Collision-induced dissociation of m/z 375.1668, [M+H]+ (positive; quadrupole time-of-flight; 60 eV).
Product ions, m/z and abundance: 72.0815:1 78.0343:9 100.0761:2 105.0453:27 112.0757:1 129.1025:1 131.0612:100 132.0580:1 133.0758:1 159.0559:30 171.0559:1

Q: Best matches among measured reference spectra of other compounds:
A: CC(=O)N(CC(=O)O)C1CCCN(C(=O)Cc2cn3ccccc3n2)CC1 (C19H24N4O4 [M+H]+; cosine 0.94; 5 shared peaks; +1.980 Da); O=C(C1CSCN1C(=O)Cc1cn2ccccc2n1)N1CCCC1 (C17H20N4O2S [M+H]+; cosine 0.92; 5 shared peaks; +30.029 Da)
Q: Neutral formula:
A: C18H22N4O5
Q: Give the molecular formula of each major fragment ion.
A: 159.0559 C9H7N2O+; 131.0612 C8H7N2+; 78.0343 C5H4N+
Q: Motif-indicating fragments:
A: 100.0761 = methylene-morpholinium
Q: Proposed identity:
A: 2-(N-{[4-(2-{imidazo[1,2-a]pyridin-2-yl}acetyl)morpholin-2-yl]methyl}acetamido)acetic acid
Q: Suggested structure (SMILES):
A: CC(=O)N(CC(=O)O)CC1CN(C(=O)Cc2cn3ccccc3n2)CCO1
